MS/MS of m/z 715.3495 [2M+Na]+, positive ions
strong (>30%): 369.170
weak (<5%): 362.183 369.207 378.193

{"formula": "C21H22N4O", "instrument": "Bruker timsTOF Pro 2", "collision_energy": "40 eV", "ccs": "255.2"}
